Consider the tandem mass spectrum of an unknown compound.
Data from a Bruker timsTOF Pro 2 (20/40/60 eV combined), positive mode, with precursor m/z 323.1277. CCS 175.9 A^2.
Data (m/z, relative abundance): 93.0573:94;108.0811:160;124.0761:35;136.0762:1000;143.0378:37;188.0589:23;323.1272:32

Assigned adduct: [M+H]+. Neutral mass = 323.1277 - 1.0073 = 322.1204 Da.
Of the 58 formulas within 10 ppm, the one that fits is C15H19ClN4O2 (+2.4 ppm, RDBE 8).
Key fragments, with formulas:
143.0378 C6H8ClN2+, loss of C9H12N2O2
136.0762 C8H10NO+, loss of C7H10ClN3O
124.0761 C7H10NO+, loss of C8H10ClN3O
108.0811 C7H10N+, loss of C8H10ClN3O2
93.0573 C6H7N+, loss of C9H13ClN3O2
These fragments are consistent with 2-(4-chloro-3,5-dimethyl-1H-pyrazol-1-yl)-N-[(4,6-dimethyl-2-oxo-1,2-dihydropyridin-3-yl)methyl]acetamide, C15H19ClN4O2 (Cc1cc(C)c(CNC(=O)Cn2nc(C)c(Cl)c2C)c(=O)[nH]1).
